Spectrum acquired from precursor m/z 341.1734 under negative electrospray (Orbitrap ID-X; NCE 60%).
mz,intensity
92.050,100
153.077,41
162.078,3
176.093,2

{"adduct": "[M-H]-", "neutral_mass": "342.1804", "formula": "C17H22N6O2", "groups": "urea, benzene ring, morpholine, pyrimidine", "smiles": "CN(C)c1nc(N2CCOCC2)ncc1NC(=O)Nc1ccccc1"}
